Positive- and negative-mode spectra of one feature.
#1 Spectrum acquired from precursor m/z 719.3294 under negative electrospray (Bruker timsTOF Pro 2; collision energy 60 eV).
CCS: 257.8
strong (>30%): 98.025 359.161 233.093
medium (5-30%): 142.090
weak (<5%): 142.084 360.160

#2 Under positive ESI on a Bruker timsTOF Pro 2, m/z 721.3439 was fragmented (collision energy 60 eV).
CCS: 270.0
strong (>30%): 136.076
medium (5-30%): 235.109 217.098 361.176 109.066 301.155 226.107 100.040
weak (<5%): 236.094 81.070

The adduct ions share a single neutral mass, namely 360.1683 from 719.3294 as [2M-H]-; 360.1683 from 721.3439 as [2M+H]+.
Q: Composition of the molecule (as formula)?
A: C19H24N2O5
Q: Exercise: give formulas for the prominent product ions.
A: from the [2M+H]+ precursor, 361.176 C19H25N2O5+, 235.109 C12H15N2O3+, 217.098 C12H13N2O2+, 136.076 C8H10NO+, 109.066 C7H9O+
Q: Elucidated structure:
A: COc1ccc(N2CC(C(=O)NC3(CC(=O)O)CCCC3)CC2=O)cc1
